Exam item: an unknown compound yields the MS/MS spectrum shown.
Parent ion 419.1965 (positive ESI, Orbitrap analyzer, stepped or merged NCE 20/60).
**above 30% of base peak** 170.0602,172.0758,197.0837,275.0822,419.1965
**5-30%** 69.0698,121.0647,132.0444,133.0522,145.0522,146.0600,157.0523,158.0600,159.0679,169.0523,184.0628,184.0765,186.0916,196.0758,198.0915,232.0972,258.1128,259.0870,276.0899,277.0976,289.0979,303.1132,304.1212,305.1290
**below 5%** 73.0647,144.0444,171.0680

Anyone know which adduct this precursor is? [M+H]+. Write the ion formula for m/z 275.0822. C17H11N2O2+. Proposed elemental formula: C25H26N2O4. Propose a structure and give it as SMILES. O1C(=CC=Cc2oc3ccccc3[n+]2CCCCCC(=O)[O-])N(CC)c2ccccc21. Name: CY2.
